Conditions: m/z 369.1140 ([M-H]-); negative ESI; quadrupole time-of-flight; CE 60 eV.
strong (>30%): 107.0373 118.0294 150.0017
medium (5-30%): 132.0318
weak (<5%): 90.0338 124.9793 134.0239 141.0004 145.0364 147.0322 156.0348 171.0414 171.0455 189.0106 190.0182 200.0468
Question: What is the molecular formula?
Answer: C17H18N6O2S
Question: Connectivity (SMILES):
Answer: COc1ccc(Nc2nc(C(=O)NC3CCCn4ncnc43)cs2)cc1
